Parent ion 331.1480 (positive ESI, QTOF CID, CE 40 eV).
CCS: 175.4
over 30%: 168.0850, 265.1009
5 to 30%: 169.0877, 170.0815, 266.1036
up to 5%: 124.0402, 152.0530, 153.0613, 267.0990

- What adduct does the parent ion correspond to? [M+H]+
- Fragment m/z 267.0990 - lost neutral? C2H8O2
- Chemical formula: C18H22N2O2S
- What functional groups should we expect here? imide; thiazole
- Report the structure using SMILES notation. CC(c1nc(C(C)(C)C)cs1)N1C(=O)C2C3C=CC(C3)C2C1=O
